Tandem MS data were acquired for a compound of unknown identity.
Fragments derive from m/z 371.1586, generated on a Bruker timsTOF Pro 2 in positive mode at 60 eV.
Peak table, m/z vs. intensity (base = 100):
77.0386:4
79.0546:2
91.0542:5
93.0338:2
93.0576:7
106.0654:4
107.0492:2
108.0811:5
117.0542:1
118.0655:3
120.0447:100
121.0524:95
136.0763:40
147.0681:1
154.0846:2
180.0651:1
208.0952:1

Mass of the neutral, [M+H]+ basis: 371.1586 - 1.0073 = 370.1513 Da
86 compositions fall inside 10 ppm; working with C18H21F3N2O3 (+2.4 ppm; RDBE 8).
Annotated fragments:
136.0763 C8H10NO+, loss of C10H12F3NO2
121.0524 C7H7NO+, loss of C11H15F3NO2
120.0447 C7H6NO+, loss of C11H16F3NO2
108.0811 C7H10N+, loss of C11H12F3NO3
106.0654 C7H8N+, loss of C11H14F3NO3
93.0576 C6H7N+, loss of C12H15F3NO3
91.0542 C7H7+, loss of C11H15F3N2O3
77.0386 C6H5+, loss of C12H17F3N2O3; phenyl
Give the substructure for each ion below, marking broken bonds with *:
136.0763 *CN(*)c1ccccc1OC
121.0524 *N(*)c1ccccc1OC
120.0447 *N(*)c1ccccc1OC
77.0386 *c1ccccc1*
Compound: COc1ccccc1N1CC(C(=O)N2CCC(C(F)(F)F)CC2)CC1=O; Formula: C18H21F3N2O3
